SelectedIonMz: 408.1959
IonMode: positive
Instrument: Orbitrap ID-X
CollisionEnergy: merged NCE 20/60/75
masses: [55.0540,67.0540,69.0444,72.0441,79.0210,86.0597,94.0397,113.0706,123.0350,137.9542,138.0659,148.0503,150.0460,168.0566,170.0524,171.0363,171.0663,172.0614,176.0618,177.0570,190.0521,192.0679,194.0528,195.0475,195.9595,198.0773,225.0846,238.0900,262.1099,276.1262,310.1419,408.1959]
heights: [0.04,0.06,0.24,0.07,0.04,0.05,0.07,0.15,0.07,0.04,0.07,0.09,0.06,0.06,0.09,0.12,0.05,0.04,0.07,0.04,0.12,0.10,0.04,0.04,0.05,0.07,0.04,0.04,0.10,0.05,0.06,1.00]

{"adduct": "[M+H]+", "fragments": "198.0773 C10H8N5+; 148.0503 C7H6N3O+; 72.0441 C3H6NO+", "formula": "C18H23F2N7O2", "rdbe": "10", "smiles": "O1CCN(c2nc(-c3cnc(N)cc3C(F)F)nc(N3CCOCC3C)n2)CC1"}
